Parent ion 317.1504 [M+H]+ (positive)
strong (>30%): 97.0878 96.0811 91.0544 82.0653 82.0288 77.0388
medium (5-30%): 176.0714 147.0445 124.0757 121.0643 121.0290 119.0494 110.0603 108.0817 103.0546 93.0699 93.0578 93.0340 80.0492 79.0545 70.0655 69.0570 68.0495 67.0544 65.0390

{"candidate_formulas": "C17H20N2O4 (+2.6 ppm), C17H20F4O (-6.0 ppm), C13H26ClFO5 (-6.8 ppm), C17H23ClF2O (+8.1 ppm), C14H21F5O2 (-9.6 ppm); 45 CHNOPSFCl formulas within 10 ppm", "formula": "C17H20N2O4", "precursor_ion": "C17H21N2O4+", "fragments": "96.0811 C6H10N+; 82.0288 C4H4NO+; 77.0388 C6H5+", "diagnostic_ions": "77.0388 = phenyl", "smiles": "c1(C)cc(C2CCCN2CCOc2cccc(C(=O)O)c2)on1", "instrument": "Bruker timsTOF Pro 2", "collision_energy": "60 eV", "ccs": "174.1"}
